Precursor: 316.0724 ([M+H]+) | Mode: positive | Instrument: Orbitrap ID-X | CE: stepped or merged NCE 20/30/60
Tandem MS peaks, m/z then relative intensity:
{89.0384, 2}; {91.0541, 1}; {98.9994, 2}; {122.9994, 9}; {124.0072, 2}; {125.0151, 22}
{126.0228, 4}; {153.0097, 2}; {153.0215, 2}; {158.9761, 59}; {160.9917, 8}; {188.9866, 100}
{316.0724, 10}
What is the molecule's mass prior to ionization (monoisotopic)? 315.0654. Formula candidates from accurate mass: C13H12F3N3OS (-0.6 ppm), C12H23Cl2NS2 (+0.7 ppm), C12H15Cl2N5O (-0.8 ppm), C7H12ClF2N7O3 (-2.2 ppm), C10H19ClNO6P (+4.0 ppm); 32 CHNOPSFCl formulas within 5 ppm. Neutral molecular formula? C12H15Cl2N5O. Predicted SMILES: CCCn1nnc(NCc2cc(Cl)cc(Cl)c2OC)n1. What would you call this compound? N-(3,5-dichloro-2-methoxybenzyl)-2-propyl-2H-tetrazol-5-amine.
